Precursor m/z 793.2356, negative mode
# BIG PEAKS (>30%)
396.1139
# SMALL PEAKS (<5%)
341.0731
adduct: [2M-H]-
formula: C19H19N5O3S
instrument: Bruker timsTOF Pro 2
collision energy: 40 eV
ccs: 265.0
